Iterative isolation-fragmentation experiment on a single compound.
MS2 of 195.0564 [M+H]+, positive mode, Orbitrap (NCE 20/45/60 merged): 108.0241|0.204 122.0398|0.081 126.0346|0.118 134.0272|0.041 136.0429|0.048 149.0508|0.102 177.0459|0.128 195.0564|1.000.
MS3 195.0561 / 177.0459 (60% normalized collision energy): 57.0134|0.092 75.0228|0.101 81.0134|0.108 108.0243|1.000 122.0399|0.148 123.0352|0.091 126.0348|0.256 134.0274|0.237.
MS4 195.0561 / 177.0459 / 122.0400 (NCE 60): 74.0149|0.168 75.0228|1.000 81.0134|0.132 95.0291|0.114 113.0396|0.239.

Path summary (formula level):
C9H8FN2O2+, minus H2O gives C9H6FN2O+, minus C2HNO gives C7H5FN+
1. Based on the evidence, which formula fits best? C9H7FN2O2
2. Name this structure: 6-fluoro-1-methyl-1H-indazole-7-carboxylic acid
3. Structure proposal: Cn1ncc2ccc(F)c(C(=O)O)c21
